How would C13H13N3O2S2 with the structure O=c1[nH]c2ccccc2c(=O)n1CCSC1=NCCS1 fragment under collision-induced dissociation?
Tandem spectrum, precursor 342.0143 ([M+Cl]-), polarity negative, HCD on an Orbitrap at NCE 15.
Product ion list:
57.9751, 31%
117.9784, 19%
306.0368, 100%
